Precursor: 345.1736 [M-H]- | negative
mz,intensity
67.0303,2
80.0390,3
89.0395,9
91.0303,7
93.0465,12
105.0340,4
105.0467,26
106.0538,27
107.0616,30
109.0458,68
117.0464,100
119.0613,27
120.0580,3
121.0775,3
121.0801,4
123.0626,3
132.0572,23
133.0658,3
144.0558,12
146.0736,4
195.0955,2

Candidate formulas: C18H23FN4O2 (+1.1 ppm), C15H29F3O3S (+5.6 ppm), C20H26O5 (+8.2 ppm), C10H24F2N6O5 (+9.4 ppm); 42 CHNOPSFCl formulas within 10 ppm
Which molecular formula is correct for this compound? C18H23FN4O2
Inferred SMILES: COC1CC(c2ncc[nH]2)N(CC(=O)NCc2ccc(C)c(F)c2)C1
Which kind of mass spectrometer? Bruker timsTOF Pro 2
Collision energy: 60 eV
Collision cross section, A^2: 185.4
